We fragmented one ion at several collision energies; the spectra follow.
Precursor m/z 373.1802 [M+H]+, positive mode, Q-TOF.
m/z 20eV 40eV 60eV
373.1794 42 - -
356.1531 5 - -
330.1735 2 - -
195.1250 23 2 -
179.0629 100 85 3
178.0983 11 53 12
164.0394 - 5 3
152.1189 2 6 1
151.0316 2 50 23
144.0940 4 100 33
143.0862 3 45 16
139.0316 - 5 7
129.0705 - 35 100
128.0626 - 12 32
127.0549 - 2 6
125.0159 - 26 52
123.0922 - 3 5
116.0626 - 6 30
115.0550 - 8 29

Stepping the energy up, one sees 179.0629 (C11H12Cl+) lose its lead to 129.0705 (C10H9+).
Which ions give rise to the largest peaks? 179.0629 C11H12Cl+, 178.0983 C9H12N3O+, 151.0316 C9H8Cl+, 144.0940 C11H12+, 143.0862 C11H11+, 129.0705 C10H9+, 128.0626 C10H8+, 125.0159 C7H6Cl+
Formula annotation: C20H25ClN4O
What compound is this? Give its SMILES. CC1CC1C(NC(=O)N1CCCC(c2ncc[nH]2)C1)c1ccc(Cl)cc1
